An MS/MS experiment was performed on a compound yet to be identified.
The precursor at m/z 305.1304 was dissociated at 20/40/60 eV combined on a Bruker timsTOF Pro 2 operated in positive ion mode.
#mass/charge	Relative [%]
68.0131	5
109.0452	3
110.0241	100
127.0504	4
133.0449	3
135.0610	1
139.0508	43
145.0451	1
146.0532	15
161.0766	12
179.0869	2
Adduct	[M+H]+
Formula	C16H17FN2O3
Smiles	Cc1ocnc1C(=O)NCC1CCOC1c1ccc(F)cc1
